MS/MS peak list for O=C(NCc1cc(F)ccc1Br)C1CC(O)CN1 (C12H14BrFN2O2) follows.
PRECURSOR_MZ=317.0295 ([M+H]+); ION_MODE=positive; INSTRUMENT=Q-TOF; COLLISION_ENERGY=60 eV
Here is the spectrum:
{"ms2": [[68.050,30],[86.060,100],[107.030,10],[108.038,15],[186.956,49]]}
Ion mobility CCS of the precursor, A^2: 164.1
